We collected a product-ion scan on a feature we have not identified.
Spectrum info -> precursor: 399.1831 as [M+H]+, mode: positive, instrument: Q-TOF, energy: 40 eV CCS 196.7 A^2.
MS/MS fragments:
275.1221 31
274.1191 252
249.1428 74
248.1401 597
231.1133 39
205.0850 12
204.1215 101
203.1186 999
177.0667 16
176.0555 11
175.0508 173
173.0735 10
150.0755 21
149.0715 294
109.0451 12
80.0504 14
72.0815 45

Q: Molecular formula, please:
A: C21H23FN4O3
Q: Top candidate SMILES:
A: CCCC(NC(=O)NCc1ccc(F)cc1)C(=O)Nc1ccc2nc(C)oc2c1
Q: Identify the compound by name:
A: 2-({[(4-fluorophenyl)methyl]carbamoyl}amino)-N-(2-methyl-1,3-benzoxazol-6-yl)pentanamide
